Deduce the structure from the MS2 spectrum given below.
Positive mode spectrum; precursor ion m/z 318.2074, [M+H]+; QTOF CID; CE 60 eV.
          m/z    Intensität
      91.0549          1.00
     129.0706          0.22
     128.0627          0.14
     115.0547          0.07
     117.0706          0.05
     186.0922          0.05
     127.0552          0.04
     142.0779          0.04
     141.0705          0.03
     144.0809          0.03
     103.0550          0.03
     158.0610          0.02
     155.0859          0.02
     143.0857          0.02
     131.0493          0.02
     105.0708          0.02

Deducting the [M+H]+ adduct from the precursor gives 318.2074 - 1.0073 = 317.2001 Da.
Considering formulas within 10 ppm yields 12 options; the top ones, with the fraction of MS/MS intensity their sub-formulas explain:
C19H27NO3 +3.2 ppm, 100%
C17H24FN5 -4.6 ppm, 95%
C12H24FN7O2 +8.1 ppm, 67%
C14H25F2N5O -8.2 ppm, 67%
With C19H27NO3, the peak at m/z 186.0922 becomes C12H12NO+; with C17H24FN5 it stays unassigned.
The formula C19H27NO3 best accounts for the observed fragments, at +3.2 ppm and RDBE 7.
Given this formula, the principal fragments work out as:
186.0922 C12H12NO+, loss of C7H16O2
142.0779 C11H10+, loss of C8H18NO3
141.0705 C11H9+, loss of C8H19NO3
129.0706 C10H9+, loss of C9H19NO3
128.0627 C10H8+, loss of C9H20NO3
127.0552 C10H7+, loss of C9H21NO3
117.0706 C9H9+, loss of C10H19NO3
115.0547 C9H7+, loss of C10H21NO3
91.0549 C7H7+, loss of C12H21NO3
We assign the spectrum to 1-[3-(hydroxymethyl)-3-phenylpiperidin-1-yl]-2-(1-methoxycyclobutyl)ethan-1-one, formula C19H27NO3, SMILES C1N(C(=O)CC2(OC)CCC2)CCCC1(CO)c1ccccc1.
